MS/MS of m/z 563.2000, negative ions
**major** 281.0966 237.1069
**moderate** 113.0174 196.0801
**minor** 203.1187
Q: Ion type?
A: [2M-H]-
Q: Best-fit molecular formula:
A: C13H18N2O3S
Q: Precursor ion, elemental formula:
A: C26H35N4O6S2-
Q: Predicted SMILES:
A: CC1(C)C(C(=O)NCc2nc(C(=O)O)cs2)C1(C)C
Q: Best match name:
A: 2-{[(2,2,3,3-tetramethylcyclopropyl)formamido]methyl}-1,3-thiazole-4-carboxylic acid
Q: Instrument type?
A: Bruker timsTOF Pro 2
Q: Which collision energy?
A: 20/40/60 eV combined
Q: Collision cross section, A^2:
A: 233.4
